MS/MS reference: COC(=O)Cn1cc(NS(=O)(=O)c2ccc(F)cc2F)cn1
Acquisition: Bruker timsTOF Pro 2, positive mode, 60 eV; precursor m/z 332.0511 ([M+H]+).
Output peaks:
<peaks>
69.0454; 31 [C3H5N2+]
72.0456; 46
89.0224; 19
94.0420; 20
96.0561; 100 [C4H6N3+]
101.0201; 13
113.0205; 56 [C6H3F2+]
127.0362; 9
129.0144; 30
132.9920; 42
141.0260; 11
160.9874; 72
</peaks>
